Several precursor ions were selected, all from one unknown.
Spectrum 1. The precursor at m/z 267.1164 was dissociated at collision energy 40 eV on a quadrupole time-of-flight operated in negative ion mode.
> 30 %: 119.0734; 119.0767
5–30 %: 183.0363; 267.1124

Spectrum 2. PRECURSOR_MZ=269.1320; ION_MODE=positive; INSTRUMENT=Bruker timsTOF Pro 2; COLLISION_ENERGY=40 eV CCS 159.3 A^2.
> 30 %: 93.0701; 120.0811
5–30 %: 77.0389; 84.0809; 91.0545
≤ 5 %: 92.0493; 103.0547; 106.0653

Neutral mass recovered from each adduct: 268.1237 from 267.1164 as [M-H]-, 268.1247 from 269.1320 as [M+H]+.
formula: C13H20N2O2S
fragments: from the [M-H]- precursor, 183.0363 C8H9NO2S-, 119.0734 C8H9N-
smiles: Cc1ccc(NS(=O)(=O)N2CCCCC2)cc1C
